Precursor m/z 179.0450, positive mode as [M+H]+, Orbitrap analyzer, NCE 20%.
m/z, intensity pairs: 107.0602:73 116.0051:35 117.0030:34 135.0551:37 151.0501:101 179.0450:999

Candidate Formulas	C6H8F2N2S (+0.5 ppm), C8H6N2O3 (-0.7 ppm)
Formula	C8H6N2O3
Precursor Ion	C8H7N2O3+
Smiles	OC(=O)c1ccc2[nH][nH]c(=O)c2c1
